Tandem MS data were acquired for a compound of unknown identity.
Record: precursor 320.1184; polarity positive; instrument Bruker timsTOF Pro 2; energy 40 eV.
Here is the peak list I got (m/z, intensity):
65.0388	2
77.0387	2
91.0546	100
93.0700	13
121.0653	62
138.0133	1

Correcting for [M+H]+, the parent compound comes out at 320.1184 - 1.0073 = 319.1111 Da.
Formula: C14H17N5O2S, +2.6 ppm, RDBE 9 (one of 53 candidates at 10 ppm).
Here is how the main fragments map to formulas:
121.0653 C8H9O+, loss of C6H9N5OS
93.0700 C7H9+, loss of C7H9N5O2S
91.0546 C7H7+, loss of C7H11N5O2S; benzyl/tropylium
Bond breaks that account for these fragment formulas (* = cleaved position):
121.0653 *Cc1ccccc1OC
93.0700 *Cc1ccccc1*
91.0546 *Cc1ccccc1*
The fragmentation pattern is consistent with n1(C2CC2)nnnc1SCC(=O)NCc1ccccc1OC, formula C14H17N5O2S.
